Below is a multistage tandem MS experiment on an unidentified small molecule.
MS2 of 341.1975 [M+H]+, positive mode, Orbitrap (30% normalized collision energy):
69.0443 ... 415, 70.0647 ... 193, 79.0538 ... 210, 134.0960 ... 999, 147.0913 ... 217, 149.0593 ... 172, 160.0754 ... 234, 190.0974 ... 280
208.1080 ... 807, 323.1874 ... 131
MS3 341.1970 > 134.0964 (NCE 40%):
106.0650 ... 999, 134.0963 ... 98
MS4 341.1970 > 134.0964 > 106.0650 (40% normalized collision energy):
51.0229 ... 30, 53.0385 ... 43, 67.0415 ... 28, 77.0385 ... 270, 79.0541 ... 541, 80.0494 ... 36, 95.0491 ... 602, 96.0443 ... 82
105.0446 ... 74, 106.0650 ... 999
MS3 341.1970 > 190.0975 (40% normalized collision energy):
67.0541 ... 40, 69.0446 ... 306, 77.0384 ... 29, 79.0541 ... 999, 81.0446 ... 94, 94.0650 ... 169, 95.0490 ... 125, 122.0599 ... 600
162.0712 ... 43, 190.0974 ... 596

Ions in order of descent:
C19H25N4O2+ -(C10H13N3O2)-> C9H12N+ -(C2H4)-> C7H8N+
C19H25N4O2+ -(C9H13NO)-> C10H12N3O+
formula	C19H24N4O2
smiles	O=C(NC1CC(Cn2cccn2)CC1O)N1CCCc2ccccc21
